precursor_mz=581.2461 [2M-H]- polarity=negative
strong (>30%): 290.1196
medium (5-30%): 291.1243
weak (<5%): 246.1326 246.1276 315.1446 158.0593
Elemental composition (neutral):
C16H18FNO3
Main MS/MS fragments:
290.1196 C16H17FNO3-
Predicted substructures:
carboxylic acid, amide, benzene ring, piperidine, aryl fluoride
Connectivity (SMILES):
O=C(O)C1CCCN(C(=O)C2(c3ccccc3F)CC2)C1
Which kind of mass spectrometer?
Bruker timsTOF Pro 2
Which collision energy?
40 eV
Collision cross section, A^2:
232.1
